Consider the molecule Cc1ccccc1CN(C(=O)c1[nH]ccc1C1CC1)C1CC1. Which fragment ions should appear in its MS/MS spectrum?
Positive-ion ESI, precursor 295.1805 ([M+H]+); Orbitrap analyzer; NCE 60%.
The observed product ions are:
79.054	124	C6H7+
95.049	45
103.054	57	C8H7+
105.070	999	C8H9+
106.065	64	C7H8N+
